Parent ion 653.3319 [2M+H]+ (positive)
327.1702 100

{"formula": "C19H22N2O3", "instrument": "Bruker timsTOF Pro 2", "collision_energy": "20 eV", "ccs": "263.3"}
